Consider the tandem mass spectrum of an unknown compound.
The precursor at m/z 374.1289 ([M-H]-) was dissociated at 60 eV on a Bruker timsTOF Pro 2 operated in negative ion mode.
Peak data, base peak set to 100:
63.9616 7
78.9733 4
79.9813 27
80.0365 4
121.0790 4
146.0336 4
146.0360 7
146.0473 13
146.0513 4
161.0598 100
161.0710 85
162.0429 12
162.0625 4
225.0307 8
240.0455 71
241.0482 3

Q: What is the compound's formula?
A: C17H21N5O3S
Q: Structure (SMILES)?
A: Cn1c(=O)n(C)c2cc(S(=O)(=O)NCC3CCn4ccnc4C3)ccc21
